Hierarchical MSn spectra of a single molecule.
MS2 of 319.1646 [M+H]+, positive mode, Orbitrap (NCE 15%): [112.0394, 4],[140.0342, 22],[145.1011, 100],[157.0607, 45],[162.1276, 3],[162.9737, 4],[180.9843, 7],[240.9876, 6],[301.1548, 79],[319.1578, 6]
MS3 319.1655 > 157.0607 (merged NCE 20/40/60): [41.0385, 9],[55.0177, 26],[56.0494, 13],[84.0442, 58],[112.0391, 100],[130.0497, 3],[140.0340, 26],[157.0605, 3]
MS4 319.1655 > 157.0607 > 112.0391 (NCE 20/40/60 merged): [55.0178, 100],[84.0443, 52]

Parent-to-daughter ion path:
C17H23N2O4+ -(C11H14O)-> C6H9N2O3+ -(CH3NO)-> C5H6NO2+
{"formula": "C17H22N2O4", "smiles": "CC(O)(CCc1ccccc1)CNC(=O)CN1C(=O)CCC1=O"}
